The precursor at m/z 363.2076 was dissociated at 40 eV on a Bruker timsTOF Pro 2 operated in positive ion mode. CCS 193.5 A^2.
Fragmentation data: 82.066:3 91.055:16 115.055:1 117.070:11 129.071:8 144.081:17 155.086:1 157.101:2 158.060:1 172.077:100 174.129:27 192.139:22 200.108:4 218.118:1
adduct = [M+H]+
candidate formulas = C23H26N2O2 (+2.5 ppm), C13H24F2N8O2 (+3.6 ppm), C15H30N4O4S (+4.3 ppm), C17H31FN2O3S (-10.0 ppm); 42 CHNOPSFCl formulas within 10 ppm
formula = C23H26N2O2
groups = amide, alcohol, benzene ring, indole, piperidine
smiles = Cc1cc(C)c2cc(C(=O)N3CCCC(CO)(c4ccccc4)C3)[nH]c2c1
